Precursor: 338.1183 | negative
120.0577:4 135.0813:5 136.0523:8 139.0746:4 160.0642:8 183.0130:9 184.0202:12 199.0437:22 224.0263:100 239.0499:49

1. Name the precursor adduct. [M-H]-
2. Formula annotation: C15H21N3O4S
3. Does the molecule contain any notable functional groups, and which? methoxy, sulfonamide, benzene ring
4. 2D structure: COc1c(C)cc(S(=O)(=O)Nc2nnc(C(C)(C)C)o2)cc1C
5. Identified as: N-(5-tert-butyl-1,3,4-oxadiazol-2-yl)-4-methoxy-3,5-dimethylbenzene-1-sulfonamide
6. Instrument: Bruker timsTOF Pro 2
7. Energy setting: 40 eV
8. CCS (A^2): 184.0
